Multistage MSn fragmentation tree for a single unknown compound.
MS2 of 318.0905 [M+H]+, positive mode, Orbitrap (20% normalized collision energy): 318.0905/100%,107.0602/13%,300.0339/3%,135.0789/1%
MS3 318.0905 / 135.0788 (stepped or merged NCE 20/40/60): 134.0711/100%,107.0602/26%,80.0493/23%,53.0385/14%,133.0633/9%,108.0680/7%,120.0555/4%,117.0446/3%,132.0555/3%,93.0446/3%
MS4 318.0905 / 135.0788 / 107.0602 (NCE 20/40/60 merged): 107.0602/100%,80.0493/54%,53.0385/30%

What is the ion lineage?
C15H16N3O3S+, minus C8H7O3S gives C7H9N3+, minus CH2N gives C6H7N2+
Question: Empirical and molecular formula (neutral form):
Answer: C15H15N3O3S
Question: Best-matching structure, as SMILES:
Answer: CC(=O)c1ccc(S(=O)(=O)N2CCc3ncncc3C2)cc1
